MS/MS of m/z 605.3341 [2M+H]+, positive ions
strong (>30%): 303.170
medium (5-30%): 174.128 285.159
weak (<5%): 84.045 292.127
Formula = C17H22N2O3
Fragments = 303.170 C17H23N2O3+; 285.159 C17H21N2O2+; 174.128 C12H16N+
Smiles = c1cccc(C2CCN(C(=O)C3CCC(=O)N3)CC2)c1CO
Instrument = Bruker timsTOF Pro 2
Collision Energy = 20 eV
Ccs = 241.7
